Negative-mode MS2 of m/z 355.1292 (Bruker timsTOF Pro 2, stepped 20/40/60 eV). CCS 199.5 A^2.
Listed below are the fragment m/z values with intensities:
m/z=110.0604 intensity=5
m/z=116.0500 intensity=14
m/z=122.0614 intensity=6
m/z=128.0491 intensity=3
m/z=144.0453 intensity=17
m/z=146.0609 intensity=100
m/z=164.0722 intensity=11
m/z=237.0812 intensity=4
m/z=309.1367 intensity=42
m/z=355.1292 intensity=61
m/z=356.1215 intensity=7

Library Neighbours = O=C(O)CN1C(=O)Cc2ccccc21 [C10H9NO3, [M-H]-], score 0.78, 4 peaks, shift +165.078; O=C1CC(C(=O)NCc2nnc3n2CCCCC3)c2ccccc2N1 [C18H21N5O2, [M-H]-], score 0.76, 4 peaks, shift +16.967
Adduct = [M-H]-
Neutral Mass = 356.1372
Formula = C19H20N2O5
Precursor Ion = C19H19N2O5-
Fragments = 164.0722 C9H10NO2-, 146.0609 C9H8NO-, 144.0453 C9H6NO-, 128.0491 C9H6N-, 122.0614 C7H8NO-, 116.0500 C8H6N-, 110.0604 C6H8NO-
Smiles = C(NC(=O)CCN1C(=O)CCc2ccccc21)c1cc(C(=O)O)c(C)o1
